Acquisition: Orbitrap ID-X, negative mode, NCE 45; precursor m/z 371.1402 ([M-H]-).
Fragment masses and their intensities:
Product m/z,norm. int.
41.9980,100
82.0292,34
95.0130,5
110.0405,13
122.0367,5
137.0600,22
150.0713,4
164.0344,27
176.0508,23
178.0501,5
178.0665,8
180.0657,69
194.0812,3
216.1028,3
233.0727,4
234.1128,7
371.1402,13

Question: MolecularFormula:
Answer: C20H21FN2O4
Question: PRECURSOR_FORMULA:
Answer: C20H20FN2O4-
Question: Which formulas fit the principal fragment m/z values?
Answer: 234.1128 C13H16NO3-; 180.0657 C9H10NO3-; 164.0344 C8H6NO3-; 137.0600 C8H9O2-; 110.0405 C6H5FN-; 95.0130 C5H3O2-; 82.0292 C4H4NO-; 41.9980 CNO-
Question: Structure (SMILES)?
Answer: COc1cc(OC)cc(C(=O)NCC2CC(=O)N(c3ccc(F)cc3)C2)c1
